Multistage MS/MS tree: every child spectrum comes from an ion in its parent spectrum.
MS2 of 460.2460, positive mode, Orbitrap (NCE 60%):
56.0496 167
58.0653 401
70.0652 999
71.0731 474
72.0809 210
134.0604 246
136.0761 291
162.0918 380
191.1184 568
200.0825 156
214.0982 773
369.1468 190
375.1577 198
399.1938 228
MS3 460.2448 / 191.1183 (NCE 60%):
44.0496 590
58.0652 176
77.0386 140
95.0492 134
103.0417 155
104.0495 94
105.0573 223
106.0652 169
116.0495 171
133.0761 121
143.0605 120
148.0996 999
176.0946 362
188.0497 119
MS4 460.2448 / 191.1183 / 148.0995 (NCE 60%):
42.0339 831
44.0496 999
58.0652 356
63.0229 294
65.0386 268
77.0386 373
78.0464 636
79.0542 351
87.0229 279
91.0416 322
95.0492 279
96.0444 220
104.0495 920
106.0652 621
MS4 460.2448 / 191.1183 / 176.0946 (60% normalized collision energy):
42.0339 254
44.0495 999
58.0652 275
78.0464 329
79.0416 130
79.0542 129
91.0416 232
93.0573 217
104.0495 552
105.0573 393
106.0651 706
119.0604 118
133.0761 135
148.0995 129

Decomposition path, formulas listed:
C25H30N7O2+, minus C14H15N5O gives C11H15N2O+, minus C2H3O gives C9H12N2+
C25H30N7O2+, minus C14H15N5O gives C11H15N2O+, minus CH3 gives C10H12N2O+
1. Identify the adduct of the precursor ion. [M+H]+
2. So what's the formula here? C25H29N7O2
3. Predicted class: Organoheterocyclic compounds > Diazinanes > Piperazines
4. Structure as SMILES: COc1cc(N2CCN(C)CC2)ccc1Nc1ncc2c(n1)N(C)c1ccccc1C(=O)N2C
5. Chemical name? ERK5-IN-1
